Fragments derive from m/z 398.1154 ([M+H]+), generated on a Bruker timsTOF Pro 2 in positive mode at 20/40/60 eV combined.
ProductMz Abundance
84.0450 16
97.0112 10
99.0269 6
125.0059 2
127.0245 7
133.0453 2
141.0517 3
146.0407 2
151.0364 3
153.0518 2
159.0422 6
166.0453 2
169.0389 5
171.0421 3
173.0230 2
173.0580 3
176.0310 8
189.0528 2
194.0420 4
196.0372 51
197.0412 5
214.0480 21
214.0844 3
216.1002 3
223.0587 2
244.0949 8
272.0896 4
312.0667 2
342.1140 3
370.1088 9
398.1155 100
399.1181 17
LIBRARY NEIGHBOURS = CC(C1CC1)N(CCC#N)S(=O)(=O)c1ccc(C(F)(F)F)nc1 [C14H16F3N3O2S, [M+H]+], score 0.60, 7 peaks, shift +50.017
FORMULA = C18H18F3N3O2S
PRECURSOR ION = C18H19F3N3O2S+
SMILES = CC1COC(c2cccc(C(F)(F)F)c2)CN1C(=O)c1snnc1C1CC1
